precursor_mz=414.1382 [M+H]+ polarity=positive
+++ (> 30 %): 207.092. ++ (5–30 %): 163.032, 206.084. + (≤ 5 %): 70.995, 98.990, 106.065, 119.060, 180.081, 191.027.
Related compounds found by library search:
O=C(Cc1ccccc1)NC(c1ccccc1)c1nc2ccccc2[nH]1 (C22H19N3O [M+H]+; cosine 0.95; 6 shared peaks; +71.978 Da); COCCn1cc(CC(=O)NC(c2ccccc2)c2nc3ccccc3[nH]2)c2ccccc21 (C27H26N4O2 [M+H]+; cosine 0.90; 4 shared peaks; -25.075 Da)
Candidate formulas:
C23H19N5OS (-0.3 ppm), C12H21F6N5O2S (-2.6 ppm), C14H19F4N5O5 (-3.2 ppm), C13H25F5N3O2PS (-3.9 ppm), C11H23ClF3N5O6 (+4.9 ppm); 85 CHNOPSFCl formulas within 5 ppm
What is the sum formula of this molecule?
C23H19N5OS
Which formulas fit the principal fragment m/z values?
207.092 C14H11N2+; 206.084 C14H10N2+; 163.032 C8H7N2S+
Structure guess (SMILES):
c1ccccc1C(NC(=O)Cc1csc(-n2cccc2)n1)c1nc2ccccc2[nH]1
Instrument:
Orbitrap ID-X
CE:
NCE 60
